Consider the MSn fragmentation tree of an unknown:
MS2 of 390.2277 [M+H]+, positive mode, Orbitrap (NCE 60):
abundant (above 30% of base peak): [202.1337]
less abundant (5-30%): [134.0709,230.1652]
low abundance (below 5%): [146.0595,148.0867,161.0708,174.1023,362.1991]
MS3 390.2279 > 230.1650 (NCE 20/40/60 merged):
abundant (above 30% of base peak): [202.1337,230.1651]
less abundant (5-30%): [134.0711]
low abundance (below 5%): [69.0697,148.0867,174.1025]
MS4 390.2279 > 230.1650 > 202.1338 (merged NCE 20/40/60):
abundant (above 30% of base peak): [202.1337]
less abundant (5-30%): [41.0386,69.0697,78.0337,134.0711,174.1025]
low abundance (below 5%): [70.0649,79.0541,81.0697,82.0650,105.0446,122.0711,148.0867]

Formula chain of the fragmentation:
C23H28N5O+ -(C9H8N2O)-> C14H20N3+ -(C2H4)-> C12H16N3+
From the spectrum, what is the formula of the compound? C23H27N5O
Which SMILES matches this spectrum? Cc1nc2ccccc2c(=O)n1CC1CCN(c2cc(C3CCC3)ncn2)CC1
